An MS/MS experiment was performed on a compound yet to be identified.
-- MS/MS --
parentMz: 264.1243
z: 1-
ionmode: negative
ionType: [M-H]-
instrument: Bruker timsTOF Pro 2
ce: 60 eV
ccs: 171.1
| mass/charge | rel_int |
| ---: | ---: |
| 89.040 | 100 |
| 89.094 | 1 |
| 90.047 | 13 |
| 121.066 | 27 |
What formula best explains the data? C14H19NO4. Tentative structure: CCN(CCC(=O)O)C(=O)c1ccc(COC)cc1.
